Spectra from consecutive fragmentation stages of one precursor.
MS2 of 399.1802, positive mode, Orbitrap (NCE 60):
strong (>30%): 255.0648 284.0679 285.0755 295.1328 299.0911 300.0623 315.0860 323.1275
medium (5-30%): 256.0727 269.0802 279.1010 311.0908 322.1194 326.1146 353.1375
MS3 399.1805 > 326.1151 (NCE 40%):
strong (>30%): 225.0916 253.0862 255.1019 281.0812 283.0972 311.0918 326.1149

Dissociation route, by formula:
C23H27O6+ -(C4H9O)-> C19H18O5+
Determine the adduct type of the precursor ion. [M+H-H2O]+. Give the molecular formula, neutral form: C23H28O7. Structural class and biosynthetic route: Shikimates and Phenylpropanoids / Lignans. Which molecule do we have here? Besigomsin. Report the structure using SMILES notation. COc1cc2c(c(OC)c1OC)-c1c(cc3c(c1OC)OCO3)CC(C)C(C)(O)C2. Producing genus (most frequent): Schisandra.
